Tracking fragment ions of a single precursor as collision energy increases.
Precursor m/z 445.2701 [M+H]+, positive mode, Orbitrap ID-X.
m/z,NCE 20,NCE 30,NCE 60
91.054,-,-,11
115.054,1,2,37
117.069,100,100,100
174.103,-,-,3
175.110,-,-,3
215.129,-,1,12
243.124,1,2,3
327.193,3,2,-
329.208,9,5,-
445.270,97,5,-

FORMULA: C26H32N6O
SMILES: c1c(C)nc(-n2nc(C)c(CC(=O)N3CCN(CC=Cc4ccccc4)CC3)c2C)nc1C
